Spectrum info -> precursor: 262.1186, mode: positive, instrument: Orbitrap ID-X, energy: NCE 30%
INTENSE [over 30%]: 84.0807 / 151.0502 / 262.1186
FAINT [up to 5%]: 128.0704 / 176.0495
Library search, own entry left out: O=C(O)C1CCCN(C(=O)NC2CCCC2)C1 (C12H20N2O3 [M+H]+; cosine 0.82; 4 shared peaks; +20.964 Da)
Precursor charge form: [M+H]+
How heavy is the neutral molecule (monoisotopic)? 261.1113
Possible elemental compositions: C13H15N3O3 (-0.1 ppm), C11H17F2N3S (+0.8 ppm), C9H19F3NO2P (+3.0 ppm), C8H16ClN7O (+3.2 ppm); 9 CHNOPSFCl formulas within 5 ppm
What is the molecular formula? C13H15N3O3
Which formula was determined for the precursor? C13H16N3O3+
Assigned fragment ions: 151.0502 C7H7N2O2+; 84.0807 C5H10N+
Structure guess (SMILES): COc1ncccc1N1C(=O)N2CCCC2(C)C1=O
